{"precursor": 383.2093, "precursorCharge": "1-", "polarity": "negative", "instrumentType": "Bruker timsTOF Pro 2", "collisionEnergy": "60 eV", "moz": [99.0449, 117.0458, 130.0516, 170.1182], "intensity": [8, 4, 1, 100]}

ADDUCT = [M-H]-
FORMULA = C21H28N4O3
FRAGMENTS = 170.1182 C9H16NO2-; 117.0458 C7H5N2-; 99.0449 C5H7O2-
GROUPS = carboxylic acid, urea, benzene ring, imidazole
SMILES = CC(NC(=O)NCc1nc2ccccc2n1C1CC1)C1CC(C(=O)O)C1(C)C
